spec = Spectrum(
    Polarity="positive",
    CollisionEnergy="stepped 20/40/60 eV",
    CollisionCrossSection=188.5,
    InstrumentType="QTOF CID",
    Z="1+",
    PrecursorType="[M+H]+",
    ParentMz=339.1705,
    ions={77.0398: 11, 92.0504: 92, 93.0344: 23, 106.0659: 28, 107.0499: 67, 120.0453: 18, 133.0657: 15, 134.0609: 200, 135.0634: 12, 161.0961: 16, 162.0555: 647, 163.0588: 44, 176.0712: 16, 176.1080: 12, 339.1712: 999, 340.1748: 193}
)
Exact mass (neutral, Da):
338.1630
Assign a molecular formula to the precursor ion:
C20H23N2O3+
Which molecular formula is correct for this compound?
C20H22N2O3
Structural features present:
amide, phenol, benzene ring, piperidine
Proposed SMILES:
O=C(c1cccc(NC(C)=O)c1)N1CCC(c2ccc(O)cc2)CC1
